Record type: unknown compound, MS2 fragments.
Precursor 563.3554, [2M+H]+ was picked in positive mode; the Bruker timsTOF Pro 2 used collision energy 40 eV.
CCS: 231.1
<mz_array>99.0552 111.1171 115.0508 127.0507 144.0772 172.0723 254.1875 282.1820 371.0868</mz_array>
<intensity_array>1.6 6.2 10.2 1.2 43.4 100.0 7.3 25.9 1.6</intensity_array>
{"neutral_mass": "281.1739", "formula": "C14H23N3O3", "groups": "amide; lactam; piperazine", "smiles": "C1CC(NC(=O)C(=O)N2CCNC(=O)C2)CCCC1C"}
